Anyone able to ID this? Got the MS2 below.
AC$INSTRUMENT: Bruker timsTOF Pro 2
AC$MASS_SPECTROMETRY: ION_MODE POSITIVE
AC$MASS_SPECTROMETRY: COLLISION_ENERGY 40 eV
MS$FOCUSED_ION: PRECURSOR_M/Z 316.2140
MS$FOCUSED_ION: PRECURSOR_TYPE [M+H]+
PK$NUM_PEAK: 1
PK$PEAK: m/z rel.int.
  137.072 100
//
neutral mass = 315.2059
precursor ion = C17H26N5O+
fragments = 137.072 C7H9N2O+
formula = C17H25N5O
rdbe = 8
groups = amide; piperidine; imidazole; pyrazole
smiles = CCn1ccnc1C1CCCCN1C(=O)c1c(C)nn(C)c1C
